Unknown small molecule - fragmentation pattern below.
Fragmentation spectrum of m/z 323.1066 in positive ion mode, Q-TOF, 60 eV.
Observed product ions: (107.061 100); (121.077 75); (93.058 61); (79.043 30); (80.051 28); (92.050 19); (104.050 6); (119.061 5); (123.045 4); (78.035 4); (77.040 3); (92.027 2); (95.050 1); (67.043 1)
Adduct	[M+H]+
Formula	C15H18N2O4S
Smiles	COc1ccc(OC)c(S(=O)(=O)N(C)Cc2cccnc2)c1
